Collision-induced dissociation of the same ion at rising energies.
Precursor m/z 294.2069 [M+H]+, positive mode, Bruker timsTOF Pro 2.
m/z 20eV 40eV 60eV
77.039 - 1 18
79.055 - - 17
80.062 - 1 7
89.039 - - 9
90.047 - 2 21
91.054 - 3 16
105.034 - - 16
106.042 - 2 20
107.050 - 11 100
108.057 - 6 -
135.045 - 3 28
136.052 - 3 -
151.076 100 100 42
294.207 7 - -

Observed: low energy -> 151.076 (C9H11O2+) base peak; high energy -> 107.050 (C7H7O+) base peak.
Question: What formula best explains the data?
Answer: C17H27NO3
Question: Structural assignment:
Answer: COc1cc(CNCC2CCOC2C(C)C)ccc1OC
